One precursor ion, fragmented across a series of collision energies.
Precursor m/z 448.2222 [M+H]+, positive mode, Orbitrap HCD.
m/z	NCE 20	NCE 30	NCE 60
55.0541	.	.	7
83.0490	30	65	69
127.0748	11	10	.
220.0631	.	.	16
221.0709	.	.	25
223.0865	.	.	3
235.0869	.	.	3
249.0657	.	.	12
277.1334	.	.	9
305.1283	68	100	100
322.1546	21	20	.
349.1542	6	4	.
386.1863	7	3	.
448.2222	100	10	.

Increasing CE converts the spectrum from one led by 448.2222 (C26H30N3O4+) to one led by 305.1283 (C19H17N2O2+).
{"fragments": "322.1546 C19H20N3O2+, 305.1283 C19H17N2O2+, 249.0657 C15H9N2O2+, 221.0709 C14H9N2O+, 220.0631 C14H8N2O+, 127.0748 C7H11O2+, 83.0490 C5H7O+", "formula": "C26H29N3O4", "smiles": "CC(C)Cn1c(=O)c(-c2ccc(C(=O)N3CCC4(CC3)OCCO4)cc2)nc2ccccc21", "name": "3-(4-{1,4-DIOXA-8-AZASPIRO[4.5]DECANE-8-CARBONYL}PHENYL)-1-(2-METHYLPROPYL)-1,2-DIHYDROQUINOXALIN-2-ONE"}
